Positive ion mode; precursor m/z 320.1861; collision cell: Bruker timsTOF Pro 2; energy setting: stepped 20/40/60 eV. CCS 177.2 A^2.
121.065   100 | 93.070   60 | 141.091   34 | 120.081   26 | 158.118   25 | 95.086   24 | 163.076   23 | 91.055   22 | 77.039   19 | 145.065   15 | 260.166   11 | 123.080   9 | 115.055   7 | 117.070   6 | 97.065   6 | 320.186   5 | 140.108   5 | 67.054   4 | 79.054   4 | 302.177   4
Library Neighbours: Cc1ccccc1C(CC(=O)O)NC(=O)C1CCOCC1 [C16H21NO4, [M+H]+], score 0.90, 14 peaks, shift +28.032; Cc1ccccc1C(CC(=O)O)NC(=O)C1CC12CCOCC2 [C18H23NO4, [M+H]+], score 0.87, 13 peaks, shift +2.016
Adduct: [M+H]+
Neutral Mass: 319.1784
Formula: C18H25NO4
Fragments: 141.091 C8H13O2+, 121.065 C8H9O+, 93.070 C7H9+
Diagnostic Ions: 91.055 = benzyl/tropylium, 77.039 = phenyl
Smiles: Cc1ccccc1C(CC(=O)O)NC(=O)CCC1CCOCC1
Name: 3-(2-methylphenyl)-3-[3-(oxan-4-yl)propanamido]propanoic acid
